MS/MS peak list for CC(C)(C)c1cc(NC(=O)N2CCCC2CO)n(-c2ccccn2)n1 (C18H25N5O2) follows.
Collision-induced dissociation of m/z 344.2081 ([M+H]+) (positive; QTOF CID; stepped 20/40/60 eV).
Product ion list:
HIGH	243.125 [C13H15N4O+]
MID	102.092 [C5H12NO+], 187.062 [C9H7N4O+]
LOW	144.057 [C8H6N3+], 78.034 [C5H4N+], 227.094 [C12H11N4O+], 228.101
